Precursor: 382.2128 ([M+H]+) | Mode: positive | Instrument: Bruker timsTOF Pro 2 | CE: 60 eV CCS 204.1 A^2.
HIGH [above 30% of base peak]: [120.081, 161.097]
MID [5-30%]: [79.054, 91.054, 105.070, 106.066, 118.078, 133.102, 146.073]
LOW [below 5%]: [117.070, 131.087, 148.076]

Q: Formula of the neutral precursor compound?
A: C22H27N3O3
Q: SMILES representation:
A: CNC(=O)C(NC(=O)CNC(=O)c1ccc(C(C)(C)C)cc1)c1ccccc1
